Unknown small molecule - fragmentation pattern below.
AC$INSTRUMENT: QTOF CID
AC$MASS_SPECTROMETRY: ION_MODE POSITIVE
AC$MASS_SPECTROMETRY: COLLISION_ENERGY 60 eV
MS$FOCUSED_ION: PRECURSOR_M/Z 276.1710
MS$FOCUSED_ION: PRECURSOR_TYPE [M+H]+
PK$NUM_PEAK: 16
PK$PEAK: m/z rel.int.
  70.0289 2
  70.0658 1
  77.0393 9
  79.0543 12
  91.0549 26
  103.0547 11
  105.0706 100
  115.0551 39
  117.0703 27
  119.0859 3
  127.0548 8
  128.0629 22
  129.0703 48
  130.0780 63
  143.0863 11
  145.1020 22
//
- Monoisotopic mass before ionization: 275.1634
- Precursor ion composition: C15H22N3O2+
- What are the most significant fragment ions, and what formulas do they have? 145.1020 C11H13+, 130.0780 C10H10+, 129.0703 C10H9+, 128.0629 C10H8+, 117.0703 C9H9+, 115.0551 C9H7+, 105.0706 C8H9+, 91.0549 C7H7+
- Deduce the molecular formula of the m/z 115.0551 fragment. C9H7+
- Assign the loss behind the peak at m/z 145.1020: C4H9N3O2
- Diagnostic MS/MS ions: 91.0549 = benzyl/tropylium; 77.0393 = phenyl
- Which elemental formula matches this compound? C15H21N3O2
- How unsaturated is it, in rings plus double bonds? 7
- Please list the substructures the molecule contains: amide, urea, benzene ring, pyrrolidine
- Top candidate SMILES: Cc1cccc(C2CCCN2C(=O)CCNC(N)=O)c1
